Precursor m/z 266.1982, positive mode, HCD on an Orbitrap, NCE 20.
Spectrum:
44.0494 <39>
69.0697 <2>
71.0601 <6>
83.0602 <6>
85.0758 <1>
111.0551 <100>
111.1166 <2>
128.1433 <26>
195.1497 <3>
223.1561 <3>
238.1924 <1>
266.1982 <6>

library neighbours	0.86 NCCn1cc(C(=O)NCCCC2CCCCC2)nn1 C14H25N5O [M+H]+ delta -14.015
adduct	[M+H]+
neutral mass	265.1903
formula	C13H23N5O
name	1-(2-aminoethyl)-N-(2-cyclohexylethyl)-1H-1,2,3-triazole-4-carboxamide
smiles	NCCn1cc(C(=O)NCCC2CCCCC2)nn1
